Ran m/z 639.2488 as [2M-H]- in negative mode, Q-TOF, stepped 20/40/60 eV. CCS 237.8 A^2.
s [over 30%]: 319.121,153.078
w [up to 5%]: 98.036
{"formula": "C15H17FN4O3", "groups": "amide; methoxy; benzene ring; aryl fluoride", "name": "2-(5-fluoro-2-methoxyphenyl)-N-[(2R,3S)-2-(1H-1,2,4-triazol-5-yl)oxolan-3-yl]acetamide", "smiles": "c1(CC(=O)NC2CCOC2c2ncn[nH]2)cc(F)ccc1OC"}
